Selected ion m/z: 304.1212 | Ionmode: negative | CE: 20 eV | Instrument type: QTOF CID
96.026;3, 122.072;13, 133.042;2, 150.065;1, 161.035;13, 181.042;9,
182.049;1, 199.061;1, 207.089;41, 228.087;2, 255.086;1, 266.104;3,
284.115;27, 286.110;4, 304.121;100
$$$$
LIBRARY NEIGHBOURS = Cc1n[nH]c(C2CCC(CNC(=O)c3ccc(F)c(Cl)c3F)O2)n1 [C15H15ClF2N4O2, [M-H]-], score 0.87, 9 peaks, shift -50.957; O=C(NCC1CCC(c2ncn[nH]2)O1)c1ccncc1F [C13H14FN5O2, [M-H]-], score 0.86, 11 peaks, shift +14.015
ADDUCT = [M-H]-
FORMULA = C14H16FN5O2
NEUTRAL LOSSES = FH (hydrogen fluoride) to 284.115
SMILES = C(=O)(NCC1CCC(c2nc(C)n[nH]2)O1)c1ccncc1F
